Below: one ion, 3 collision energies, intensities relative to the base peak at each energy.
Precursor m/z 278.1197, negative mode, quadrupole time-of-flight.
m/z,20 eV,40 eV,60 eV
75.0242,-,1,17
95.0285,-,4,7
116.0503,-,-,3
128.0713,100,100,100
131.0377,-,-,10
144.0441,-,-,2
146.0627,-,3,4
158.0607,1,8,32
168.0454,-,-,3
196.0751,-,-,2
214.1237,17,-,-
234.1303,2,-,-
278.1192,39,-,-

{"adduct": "[M-H]-", "fragments": "214.1237 C14H16NO-; 158.0607 C10H8NO-; 131.0377 C8H5NO-; 128.0713 C6H10NO2-; 75.0242 C6H3-", "formula": "C15H18FNO3", "smiles": "C1(C(=O)O)CCCCN1C(=O)C(C)c1ccccc1F"}
